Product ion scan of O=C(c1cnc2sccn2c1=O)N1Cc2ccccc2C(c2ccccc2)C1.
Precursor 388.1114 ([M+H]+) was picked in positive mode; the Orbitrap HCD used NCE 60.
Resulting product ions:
129.011,100 178.991,47 [C7H3N2O2S+] 111.001,38.
